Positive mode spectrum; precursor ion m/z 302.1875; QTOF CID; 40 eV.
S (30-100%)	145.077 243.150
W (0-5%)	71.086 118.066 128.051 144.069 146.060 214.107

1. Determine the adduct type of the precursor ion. [M+H]+
2. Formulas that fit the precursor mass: C14H24FN3O3 (+0.2 ppm), C16H28ClNO2 (-2.1 ppm), C17H23N3O2 (+4.0 ppm); 17 CHNOPSFCl formulas within 10 ppm
3. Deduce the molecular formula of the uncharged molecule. C17H23N3O2
4. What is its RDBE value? 8
5. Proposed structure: CCC(C)(C)C(=O)Nc1ccc2ccn(CC(=O)NC)c2c1
